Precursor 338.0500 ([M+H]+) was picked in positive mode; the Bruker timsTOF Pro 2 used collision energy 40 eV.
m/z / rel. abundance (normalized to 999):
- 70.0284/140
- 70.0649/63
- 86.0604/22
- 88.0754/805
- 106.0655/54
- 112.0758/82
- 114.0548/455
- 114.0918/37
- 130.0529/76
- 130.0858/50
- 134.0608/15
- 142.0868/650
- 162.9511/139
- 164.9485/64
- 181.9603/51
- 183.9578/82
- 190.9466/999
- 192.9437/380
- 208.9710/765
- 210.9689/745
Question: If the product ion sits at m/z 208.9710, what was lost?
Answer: C6H11NO2
Question: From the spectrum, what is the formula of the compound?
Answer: C14H16BrN3O2
Question: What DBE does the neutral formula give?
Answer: 8
Question: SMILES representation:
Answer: N#Cc1cc(Br)ccc1NCCC(=O)N1CCOCC1
